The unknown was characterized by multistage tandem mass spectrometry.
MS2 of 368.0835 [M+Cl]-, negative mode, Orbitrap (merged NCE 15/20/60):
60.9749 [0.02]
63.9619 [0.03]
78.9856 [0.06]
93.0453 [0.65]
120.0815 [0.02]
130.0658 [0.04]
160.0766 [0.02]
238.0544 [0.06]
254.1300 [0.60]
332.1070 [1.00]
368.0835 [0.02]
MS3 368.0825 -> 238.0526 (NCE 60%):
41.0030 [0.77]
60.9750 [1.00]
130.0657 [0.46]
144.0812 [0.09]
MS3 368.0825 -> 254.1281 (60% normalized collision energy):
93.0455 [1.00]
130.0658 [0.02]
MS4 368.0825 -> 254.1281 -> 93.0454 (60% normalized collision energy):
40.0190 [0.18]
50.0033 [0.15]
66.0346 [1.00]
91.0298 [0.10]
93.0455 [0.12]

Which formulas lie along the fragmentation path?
C16H19ClN3O3S- -(CH3ClO2S)-> C15H16N3O- -(C10H11NO)-> C5H5N2-
Q: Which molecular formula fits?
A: C16H19N3O3S
Q: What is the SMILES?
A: Cc1ccc(C)c(N(CC(=O)Nc2cccnc2)S(C)(=O)=O)c1
